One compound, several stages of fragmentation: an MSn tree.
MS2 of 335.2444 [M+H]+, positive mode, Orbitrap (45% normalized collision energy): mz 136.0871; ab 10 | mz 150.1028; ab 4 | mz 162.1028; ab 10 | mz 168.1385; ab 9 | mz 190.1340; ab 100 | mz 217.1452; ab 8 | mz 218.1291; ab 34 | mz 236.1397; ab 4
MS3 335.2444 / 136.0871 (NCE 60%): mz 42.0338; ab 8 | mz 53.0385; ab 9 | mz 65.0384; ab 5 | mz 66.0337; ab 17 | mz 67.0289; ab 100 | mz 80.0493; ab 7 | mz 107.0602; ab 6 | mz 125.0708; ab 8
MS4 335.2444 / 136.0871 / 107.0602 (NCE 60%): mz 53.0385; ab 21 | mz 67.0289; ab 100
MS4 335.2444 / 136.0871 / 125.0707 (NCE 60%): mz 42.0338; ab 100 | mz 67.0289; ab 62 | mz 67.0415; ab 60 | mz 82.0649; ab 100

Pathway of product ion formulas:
C18H31N4O2+, minus C11H21NO2 gives C7H10N3+, minus CH3N gives C6H7N2+
{"formula": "C18H30N4O2", "smiles": "CCC(C)C(CO)NC(=O)C1CCCN(c2nc(C)cc(C)n2)C1"}
